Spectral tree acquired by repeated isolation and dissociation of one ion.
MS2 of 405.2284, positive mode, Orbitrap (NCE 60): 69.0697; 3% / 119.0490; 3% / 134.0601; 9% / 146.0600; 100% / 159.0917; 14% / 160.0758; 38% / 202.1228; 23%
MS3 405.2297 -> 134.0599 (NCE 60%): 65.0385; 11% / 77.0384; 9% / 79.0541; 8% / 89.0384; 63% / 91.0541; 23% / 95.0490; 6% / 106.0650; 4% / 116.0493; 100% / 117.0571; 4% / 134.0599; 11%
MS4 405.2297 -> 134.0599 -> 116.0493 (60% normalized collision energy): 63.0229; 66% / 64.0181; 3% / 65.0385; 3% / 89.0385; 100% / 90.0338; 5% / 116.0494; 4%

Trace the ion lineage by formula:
C24H29N4O2+ -(C16H21N3O)-> C8H8NO+ -(H2O)-> C8H6N+
What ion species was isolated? [M+H]+
Which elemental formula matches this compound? C24H28N4O2
Proposed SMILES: c1cccc2nc(CCCNC(=O)C(CC(C)C)N3Cc4ccccc4C3=O)[nH]c12
